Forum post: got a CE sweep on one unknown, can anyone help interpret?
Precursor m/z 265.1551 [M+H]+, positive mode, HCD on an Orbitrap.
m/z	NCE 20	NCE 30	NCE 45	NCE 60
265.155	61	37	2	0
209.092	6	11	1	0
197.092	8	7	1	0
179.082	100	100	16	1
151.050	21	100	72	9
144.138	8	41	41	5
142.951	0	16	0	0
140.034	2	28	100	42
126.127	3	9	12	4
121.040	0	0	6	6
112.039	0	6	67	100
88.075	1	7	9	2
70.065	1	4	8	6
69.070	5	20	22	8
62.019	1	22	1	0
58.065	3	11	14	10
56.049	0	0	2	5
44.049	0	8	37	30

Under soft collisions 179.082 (C9H11N2O2+) leads; under hard collisions 112.039 (C5H6NO2+) leads.
fragments: 209.092 C10H13N2O3+; 179.082 C9H11N2O2+; 151.050 C7H7N2O2+; 144.138 C8H18NO+; 126.127 C8H16N+; 112.039 C5H6NO2+; 69.070 C5H9+; 58.065 C3H8N+
formula: C14H20N2O3
smiles: CC(C)C1CN(C(=O)c2ncccc2O)CCCO1
name: 2-[2-(propan-2-yl)-1,4-oxazepane-4-carbonyl]pyridin-3-ol
